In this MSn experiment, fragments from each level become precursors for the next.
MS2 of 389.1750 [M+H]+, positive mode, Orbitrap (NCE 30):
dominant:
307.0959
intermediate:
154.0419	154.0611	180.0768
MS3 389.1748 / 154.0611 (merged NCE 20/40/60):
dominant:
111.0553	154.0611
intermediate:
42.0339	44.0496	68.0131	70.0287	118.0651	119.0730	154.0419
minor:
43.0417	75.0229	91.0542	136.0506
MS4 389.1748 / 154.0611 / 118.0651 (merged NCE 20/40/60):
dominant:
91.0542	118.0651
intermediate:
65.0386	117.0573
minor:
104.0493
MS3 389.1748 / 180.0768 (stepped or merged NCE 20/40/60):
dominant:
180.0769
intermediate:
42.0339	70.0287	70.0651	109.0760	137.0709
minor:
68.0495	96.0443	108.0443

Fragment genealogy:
C20H26ClN4O2+, minus C14H18ClN gives C6H8N3O2+
C20H26ClN4O2+, minus C12H16ClN gives C8H10N3O2+
Q: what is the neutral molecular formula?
C20H25ClN4O2
Class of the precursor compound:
Organoheterocyclic compounds > Diazinanes > Piperazines
Putative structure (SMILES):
O=c1cc(N2CCN(c3cccc(Cl)c3)CC2)[nH]c(=O)n1C1CCCCC1
